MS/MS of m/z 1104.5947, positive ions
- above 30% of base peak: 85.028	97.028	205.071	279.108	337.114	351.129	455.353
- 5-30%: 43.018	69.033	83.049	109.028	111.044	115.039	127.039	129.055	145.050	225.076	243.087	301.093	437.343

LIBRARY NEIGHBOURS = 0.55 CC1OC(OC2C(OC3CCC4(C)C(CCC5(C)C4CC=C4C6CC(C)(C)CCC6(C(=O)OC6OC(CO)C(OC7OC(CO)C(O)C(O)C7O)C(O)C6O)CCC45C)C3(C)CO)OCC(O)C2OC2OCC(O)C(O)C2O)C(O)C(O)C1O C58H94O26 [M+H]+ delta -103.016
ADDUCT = [M+NH4]+
NEUTRAL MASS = 1086.5611
FORMULA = C54H86O22
FRAGMENTS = 337.114 C13H21O10+; 279.108 C11H19O8+; 205.071 C8H13O6+
SMILES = CC(=O)OC1C(O)COC(OC2C(C)OC(OC3C(OC4C(OC5CCC6(C)C(CCC7(C)C6CC=C6C8CC(C)(C)CCC8(C(=O)O)CCC67C)C5(C)CO)OC(CO)C(O)C4O)OCC(O)C3O)C(O)C2O)C1O
INSTRUMENT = Orbitrap ID-X, MSn scans merged into one pseudo-MS2
COLLISION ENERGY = merged NCE 15/20/40/60
